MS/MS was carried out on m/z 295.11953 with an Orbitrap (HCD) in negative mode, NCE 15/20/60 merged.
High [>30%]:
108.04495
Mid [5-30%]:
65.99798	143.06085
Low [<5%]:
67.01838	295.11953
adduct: [M-H]-
formula: C16H16N4O2
smiles: C1CC1c1cc(C(=O)NC(C)c2nc3ccccc3[nH]2)no1
